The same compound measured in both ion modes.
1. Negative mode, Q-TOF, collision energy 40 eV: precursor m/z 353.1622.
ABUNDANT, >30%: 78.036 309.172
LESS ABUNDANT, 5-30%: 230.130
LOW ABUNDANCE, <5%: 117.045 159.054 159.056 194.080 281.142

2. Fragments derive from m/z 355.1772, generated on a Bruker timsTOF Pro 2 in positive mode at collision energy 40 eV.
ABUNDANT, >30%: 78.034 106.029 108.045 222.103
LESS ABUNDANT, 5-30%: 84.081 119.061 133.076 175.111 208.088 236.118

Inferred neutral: 354.1695 from 353.1622 as [M-H]-, 354.1699 from 355.1772 as [M+H]+
- Suggest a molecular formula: C19H22N4O3
- Which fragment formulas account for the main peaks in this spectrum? from the [M+H]+ precursor, 222.103 C14H12N3+; 208.088 C13H10N3+; 108.045 C6H6NO+; 106.029 C6H4NO+; 78.034 C5H4N+
- SMILES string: CCN1CCN(c2ccccc2NC(=O)c2ccc(C(=O)O)nc2)CC1
